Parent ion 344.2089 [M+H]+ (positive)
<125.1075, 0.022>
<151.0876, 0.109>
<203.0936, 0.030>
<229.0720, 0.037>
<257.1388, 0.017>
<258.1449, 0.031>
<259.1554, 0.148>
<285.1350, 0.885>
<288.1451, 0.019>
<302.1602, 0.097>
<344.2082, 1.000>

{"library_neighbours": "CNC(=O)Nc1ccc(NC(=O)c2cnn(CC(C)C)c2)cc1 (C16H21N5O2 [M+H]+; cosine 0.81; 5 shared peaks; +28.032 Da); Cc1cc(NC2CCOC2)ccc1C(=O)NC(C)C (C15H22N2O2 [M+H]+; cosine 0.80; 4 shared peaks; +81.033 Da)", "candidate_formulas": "C9H27FN9O2P (+2.0 ppm), C18H25N5O2 (+2.3 ppm), C13H31FN3O4P (-5.8 ppm), C12H30ClN5O4 (+8.7 ppm); 28 CHNOPSFCl formulas within 10 ppm", "formula": "C18H25N5O2", "rdbe": "9", "smiles": "CC(C)Cn1cc(C(=O)Nc2ccc(NC(=O)NC(C)C)cc2)cn1", "name": "1-(2-methylpropyl)-N-(4-{[(propan-2-yl)carbamoyl]amino}phenyl)-1H-pyrazole-4-carboxamide", "instrument": "Bruker timsTOF Pro 2", "collision_energy": "20 eV", "ccs": "198.9"}
